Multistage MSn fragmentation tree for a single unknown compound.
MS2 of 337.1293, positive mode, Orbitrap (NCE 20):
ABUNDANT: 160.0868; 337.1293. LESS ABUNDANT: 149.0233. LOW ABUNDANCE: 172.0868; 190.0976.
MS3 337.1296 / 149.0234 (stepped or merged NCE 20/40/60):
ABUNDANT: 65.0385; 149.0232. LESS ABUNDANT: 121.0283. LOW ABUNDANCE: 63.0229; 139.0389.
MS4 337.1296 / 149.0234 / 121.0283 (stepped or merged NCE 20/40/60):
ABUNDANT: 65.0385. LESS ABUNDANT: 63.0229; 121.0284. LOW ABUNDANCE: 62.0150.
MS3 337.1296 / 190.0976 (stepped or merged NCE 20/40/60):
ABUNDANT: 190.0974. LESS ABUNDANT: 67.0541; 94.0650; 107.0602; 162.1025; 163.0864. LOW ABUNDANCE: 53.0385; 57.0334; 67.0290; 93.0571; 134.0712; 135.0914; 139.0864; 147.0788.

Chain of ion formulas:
C18H17N4O3+, minus C10H12N4 gives C8H5O3+, minus CO gives C7H5O2+
Adduct	[M+H]+
Formula	C18H16N4O3
Smiles	Cc1cc2ncc3c(n2n1)CCN(C(=O)c1ccc2c(c1)OCO2)C3
